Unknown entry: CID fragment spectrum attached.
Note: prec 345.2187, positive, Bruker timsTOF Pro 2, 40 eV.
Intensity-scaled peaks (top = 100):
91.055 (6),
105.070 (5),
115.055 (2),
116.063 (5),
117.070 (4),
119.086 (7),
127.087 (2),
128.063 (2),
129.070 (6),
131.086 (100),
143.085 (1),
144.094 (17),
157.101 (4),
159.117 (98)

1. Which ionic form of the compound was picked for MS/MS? [M+H]+
2. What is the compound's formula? C20H28N2O3
3. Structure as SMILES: COC(=O)N1CCCN(C(=O)C2(c3cc(C)cc(C)c3)CCC2)CC1
